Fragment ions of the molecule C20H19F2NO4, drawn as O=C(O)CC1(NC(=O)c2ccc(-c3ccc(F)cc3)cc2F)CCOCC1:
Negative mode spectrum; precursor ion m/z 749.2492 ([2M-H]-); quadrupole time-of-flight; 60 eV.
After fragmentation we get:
111.0455,0.021 C6H7O2-;
141.0565,0.042;
232.0575,0.223 C13H8F2NO-;
374.1206,1.000 C20H18F2NO4-
Collision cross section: 260.5
